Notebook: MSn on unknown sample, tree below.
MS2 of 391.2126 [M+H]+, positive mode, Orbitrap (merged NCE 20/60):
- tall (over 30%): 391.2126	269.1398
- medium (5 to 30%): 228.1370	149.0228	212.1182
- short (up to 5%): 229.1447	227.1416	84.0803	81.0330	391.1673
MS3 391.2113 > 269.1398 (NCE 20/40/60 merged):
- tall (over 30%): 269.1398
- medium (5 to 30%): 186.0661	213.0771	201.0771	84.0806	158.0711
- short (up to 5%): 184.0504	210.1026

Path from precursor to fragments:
C23H27N4O2+ -(C8H10O)-> C15H17N4O+
Question: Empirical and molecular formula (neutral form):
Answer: C23H26N4O2
Question: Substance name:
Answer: 3-(4-METHOXYPHENYL)-N-[4-(PIPERIDIN-1-YL)QUINAZOLIN-6-YL]PROPANAMIDE
Question: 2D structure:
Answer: COc1ccc(CCC(=O)Nc2ccc3ncnc(N4CCCCC4)c3c2)cc1
